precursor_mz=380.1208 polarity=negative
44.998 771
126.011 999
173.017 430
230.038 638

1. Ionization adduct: [M+Cl]-
2. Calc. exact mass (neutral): 345.1511
3. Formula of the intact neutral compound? C18H23N3O2S
4. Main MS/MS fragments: 173.017 C9H5N2S-
5. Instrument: Orbitrap ID-X
6. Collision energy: NCE 60
